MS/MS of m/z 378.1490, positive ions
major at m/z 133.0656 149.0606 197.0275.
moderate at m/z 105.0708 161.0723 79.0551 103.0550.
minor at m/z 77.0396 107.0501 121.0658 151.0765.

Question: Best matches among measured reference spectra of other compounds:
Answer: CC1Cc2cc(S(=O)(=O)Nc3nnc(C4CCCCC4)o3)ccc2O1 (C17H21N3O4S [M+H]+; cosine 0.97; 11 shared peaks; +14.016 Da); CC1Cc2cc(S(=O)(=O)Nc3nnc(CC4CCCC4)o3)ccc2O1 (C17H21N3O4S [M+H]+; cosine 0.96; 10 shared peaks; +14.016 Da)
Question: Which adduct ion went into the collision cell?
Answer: [M+H]+
Question: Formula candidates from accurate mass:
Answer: C12H22F3N3O7 (+2.0 ppm), C18H23N3O4S (+2.1 ppm), C11H26ClFN5O4P (+5.9 ppm), C17H26F2NO2PS (+7.2 ppm); 99 CHNOPSFCl formulas within 10 ppm
Question: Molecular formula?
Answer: C18H23N3O4S
Question: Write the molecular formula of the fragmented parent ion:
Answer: C18H24N3O4S+
Question: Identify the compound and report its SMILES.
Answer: CC1Cc2cc(S(=O)(=O)Nc3nnc(CC4CCCCC4)o3)ccc2O1
Question: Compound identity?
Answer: N-[5-(cyclohexylmethyl)-1,3,4-oxadiazol-2-yl]-2-methyl-2,3-dihydro-1-benzofuran-5-sulfonamide
Question: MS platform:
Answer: Bruker timsTOF Pro 2
Question: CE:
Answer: 40 eV
Question: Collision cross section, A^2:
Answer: 197.4
